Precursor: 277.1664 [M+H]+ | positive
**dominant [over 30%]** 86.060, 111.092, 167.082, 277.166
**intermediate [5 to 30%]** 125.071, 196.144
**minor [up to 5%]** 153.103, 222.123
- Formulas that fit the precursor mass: C14H20N4O2 (+1.8 ppm), C12H25N2O3P (-4.2 ppm), C13H25ClN2O2 (-4.8 ppm), C9H21ClN8 (+4.9 ppm); 8 CHNOPSFCl formulas within 10 ppm
- Which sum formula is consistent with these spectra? C14H20N4O2
- For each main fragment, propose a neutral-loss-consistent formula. 167.082 C8H11N2O2+, 111.092 C6H11N2+, 86.060 C4H8NO+
- Index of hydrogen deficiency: 7
- Please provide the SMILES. C#CCNC(=O)N1CCOCC1c1c(C)nn(C)c1C
- What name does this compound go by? N-(prop-2-yn-1-yl)-3-(1,3,5-trimethyl-1H-pyrazol-4-yl)morpholine-4-carboxamide
- Instrument: Bruker timsTOF Pro 2
- CE: 20 eV
- CCS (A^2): 164.7
